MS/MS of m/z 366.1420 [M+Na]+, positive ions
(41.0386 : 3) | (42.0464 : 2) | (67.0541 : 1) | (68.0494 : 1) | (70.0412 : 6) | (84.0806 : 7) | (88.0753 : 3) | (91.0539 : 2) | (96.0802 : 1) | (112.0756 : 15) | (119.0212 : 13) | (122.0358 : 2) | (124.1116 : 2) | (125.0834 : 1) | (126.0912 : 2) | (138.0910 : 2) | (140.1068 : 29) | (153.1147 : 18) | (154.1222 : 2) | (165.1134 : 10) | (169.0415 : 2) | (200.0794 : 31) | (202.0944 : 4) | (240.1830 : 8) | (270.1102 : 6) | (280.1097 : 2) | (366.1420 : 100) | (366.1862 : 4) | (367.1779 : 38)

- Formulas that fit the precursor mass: C10H25N5O6S (+0.7 ppm), C18H21N3O4 (-1.2 ppm), C10H23ClFN7O3 (-2.1 ppm), C11H21N9O2S (-3.2 ppm), C13H24F3N3O2S (-3.9 ppm); 25 CHNOPSFCl formulas within 5 ppm
- Top-ranked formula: C18H21N3O4
- Fragmentation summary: 270.1102 C14H17NNaO3+, 202.0944 C9H13N3NaO+, 200.0794 C9H11N3NaO+, 119.0212 C4H4N2NaO+, 112.0756 C6H10NO+, 84.0806 C5H10N+, 70.0412 C4H6O+
- Any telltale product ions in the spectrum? 84.0806 = tetrahydropyridinium (piperidine type)
- Give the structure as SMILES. COc1ccccc1OCC(=O)N1CCCC(Oc2ncccn2)C1
- Instrument: Orbitrap ID-X, MSn scans merged into one pseudo-MS2
- CE: NCE 20/40/45/60 merged
